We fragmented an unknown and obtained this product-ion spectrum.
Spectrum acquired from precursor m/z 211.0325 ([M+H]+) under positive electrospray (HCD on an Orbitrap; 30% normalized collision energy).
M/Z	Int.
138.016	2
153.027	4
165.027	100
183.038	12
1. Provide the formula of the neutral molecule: C6H5F3N2O3
2. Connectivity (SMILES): O=C(O)CN1N=C(C(F)(F)F)CC1=O
